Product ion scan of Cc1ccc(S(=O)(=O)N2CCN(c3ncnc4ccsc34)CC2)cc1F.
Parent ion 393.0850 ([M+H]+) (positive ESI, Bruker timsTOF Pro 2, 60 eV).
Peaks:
108.999 55
135.002 54
136.010 999
138.025 37
150.026 80
151.033 133
152.029 109
159.067 55
160.088 31
164.029 783
165.036 726
166.044 324
176.029 56
177.043 37
178.044 423
187.099 71
191.040 31
192.060 81
219.071 130
CCS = 187.9
